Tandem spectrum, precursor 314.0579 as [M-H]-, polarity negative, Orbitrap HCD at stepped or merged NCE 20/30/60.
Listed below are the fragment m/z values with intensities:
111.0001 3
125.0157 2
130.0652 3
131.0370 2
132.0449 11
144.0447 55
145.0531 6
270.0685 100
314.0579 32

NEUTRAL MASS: 315.0662
PRECURSOR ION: C17H13ClNO3-
FRAGMENTS: 270.0685 C16H13ClNO-; 144.0447 C9H6NO-; 132.0449 C8H6NO-
NEUTRAL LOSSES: CO2 (carbon dioxide) to 270.0685
FORMULA: C17H14ClNO3
RDBE: 11
GROUPS: carboxylic acid; lactam; benzene ring; aryl chloride
SMILES: c1ccc2c(c1)C(Cc1ccc(Cl)cc1)C(=O)N2CC(=O)O
